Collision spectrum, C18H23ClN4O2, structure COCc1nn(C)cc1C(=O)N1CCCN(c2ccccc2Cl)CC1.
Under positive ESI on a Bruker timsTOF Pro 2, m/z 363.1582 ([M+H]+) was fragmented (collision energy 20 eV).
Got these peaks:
123.0557 0.41, 153.0662 1.00, 166.0979 0.08, 207.0689 0.05, 208.0754 0.03, 331.1327 0.70, 363.1587 0.25
Collision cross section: 180.8
